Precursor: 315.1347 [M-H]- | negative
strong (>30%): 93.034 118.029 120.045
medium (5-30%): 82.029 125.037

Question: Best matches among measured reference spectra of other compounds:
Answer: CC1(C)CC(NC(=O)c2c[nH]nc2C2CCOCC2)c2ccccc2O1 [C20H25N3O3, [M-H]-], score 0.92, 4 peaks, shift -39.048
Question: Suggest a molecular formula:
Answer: C17H20N2O4
Question: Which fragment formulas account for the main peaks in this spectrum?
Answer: 125.037 C5H5N2O2-, 120.045 C7H6NO-, 118.029 C7H4NO-, 93.034 C6H5O-, 82.029 C4H4NO-
Question: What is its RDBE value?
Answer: 9
Question: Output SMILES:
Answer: c1cccc2c1OC(C)(C)CC2NC(=O)c1c(CO)noc1C
Question: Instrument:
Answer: Bruker timsTOF Pro 2
Question: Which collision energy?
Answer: 60 eV
Question: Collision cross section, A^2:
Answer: 249.1
